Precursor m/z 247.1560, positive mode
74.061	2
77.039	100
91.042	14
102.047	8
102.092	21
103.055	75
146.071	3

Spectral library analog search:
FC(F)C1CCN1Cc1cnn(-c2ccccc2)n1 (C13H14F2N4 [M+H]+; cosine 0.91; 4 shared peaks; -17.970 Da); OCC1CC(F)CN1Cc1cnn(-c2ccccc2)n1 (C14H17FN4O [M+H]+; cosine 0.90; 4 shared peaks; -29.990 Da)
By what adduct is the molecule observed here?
[M+H]+
How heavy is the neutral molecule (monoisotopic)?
246.1481
Formula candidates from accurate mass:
C10H19FN4O2 (-2.0 ppm), C13H18N4O (+2.7 ppm), C11H23N2O2P (-4.0 ppm), C12H23ClN2O (-4.7 ppm); 7 CHNOPSFCl formulas within 10 ppm
Molecular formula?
C13H18N4O
Fragmentation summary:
102.092 C5H12NO+, 77.039 C6H5+
What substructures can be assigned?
alcohol, tertiary amine, benzene ring
Structure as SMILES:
CCN(CCO)Cc1ncn(-c2ccccc2)n1
Substance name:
2-{ethyl[(1-phenyl-1H-1,2,4-triazol-3-yl)methyl]amino}ethan-1-ol
Which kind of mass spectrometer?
Bruker timsTOF Pro 2
Collision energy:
60 eV
CCS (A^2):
159.3
